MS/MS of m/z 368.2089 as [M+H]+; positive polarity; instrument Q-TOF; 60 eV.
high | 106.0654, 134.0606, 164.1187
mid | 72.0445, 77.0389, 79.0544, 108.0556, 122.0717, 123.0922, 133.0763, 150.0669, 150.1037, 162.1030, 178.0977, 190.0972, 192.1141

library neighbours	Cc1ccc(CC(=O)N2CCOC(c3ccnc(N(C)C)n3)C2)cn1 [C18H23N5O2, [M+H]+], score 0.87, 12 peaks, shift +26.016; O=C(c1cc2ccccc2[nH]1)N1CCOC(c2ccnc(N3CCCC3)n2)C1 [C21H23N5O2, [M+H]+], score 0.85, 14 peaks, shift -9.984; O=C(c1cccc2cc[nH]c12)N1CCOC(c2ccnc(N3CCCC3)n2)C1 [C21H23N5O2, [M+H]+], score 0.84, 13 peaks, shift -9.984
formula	C20H25N5O2
groups	amide; pyridine; morpholine; pyrrolidine; pyrimidine
smiles	Cc1ccc(CC(=O)N2CCOC(c3ccnc(N4CCCC4)n3)C2)cn1
name	2-(6-methylpyridin-3-yl)-1-{2-[2-(pyrrolidin-1-yl)pyrimidin-4-yl]morpholin-4-yl}ethan-1-one
